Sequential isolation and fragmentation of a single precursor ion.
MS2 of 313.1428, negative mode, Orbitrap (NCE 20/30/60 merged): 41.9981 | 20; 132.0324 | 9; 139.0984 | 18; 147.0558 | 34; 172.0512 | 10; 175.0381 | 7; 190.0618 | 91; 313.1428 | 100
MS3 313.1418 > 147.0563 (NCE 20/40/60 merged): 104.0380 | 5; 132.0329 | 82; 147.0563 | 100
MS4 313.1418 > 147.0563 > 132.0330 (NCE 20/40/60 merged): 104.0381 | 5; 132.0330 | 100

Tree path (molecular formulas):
C15H17N6O2- -(C7H10N4O)-> C8H7N2O- -(CH3)-> C7H4N2O-
{"adduct": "[M-H]-", "formula": "C15H18N6O2", "smiles": "c12cc(C(=O)NCc3nc(C(C)C)n[nH]3)ccc1[nH]c(=O)n2C"}
